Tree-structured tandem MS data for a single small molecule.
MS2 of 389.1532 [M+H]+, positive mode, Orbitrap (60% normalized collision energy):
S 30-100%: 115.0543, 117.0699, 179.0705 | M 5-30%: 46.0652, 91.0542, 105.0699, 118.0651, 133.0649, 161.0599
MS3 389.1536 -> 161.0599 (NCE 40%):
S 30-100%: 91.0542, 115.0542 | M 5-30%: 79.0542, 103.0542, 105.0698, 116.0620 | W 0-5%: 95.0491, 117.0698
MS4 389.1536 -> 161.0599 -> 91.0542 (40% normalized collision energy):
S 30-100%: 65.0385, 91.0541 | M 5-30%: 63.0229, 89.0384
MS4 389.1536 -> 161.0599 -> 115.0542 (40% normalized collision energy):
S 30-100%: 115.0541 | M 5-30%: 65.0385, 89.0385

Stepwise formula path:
C20H25N2O4S+ -(C10H16N2O2S)-> C10H9O2+ -(C3H2O2)-> C7H7+
C20H25N2O4S+ -(C10H16N2O2S)-> C10H9O2+ -(CH2O2)-> C9H7+
{"formula": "C20H24N2O4S", "smiles": "c1cccc(C(CNS(=O)(=O)c2cc(C(=O)O)cc3c2CCC3)N(C)C)c1"}
